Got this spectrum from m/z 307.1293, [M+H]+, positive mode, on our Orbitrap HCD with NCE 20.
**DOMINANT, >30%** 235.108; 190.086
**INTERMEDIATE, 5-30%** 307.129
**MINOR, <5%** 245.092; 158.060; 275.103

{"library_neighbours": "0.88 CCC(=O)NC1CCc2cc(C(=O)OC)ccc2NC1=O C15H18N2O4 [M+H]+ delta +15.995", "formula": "C15H18N2O5", "rdbe": "8", "smiles": "COC(=O)c1ccc2c(c1)CCC(NC(=O)C(C)O)C(=O)N2"}
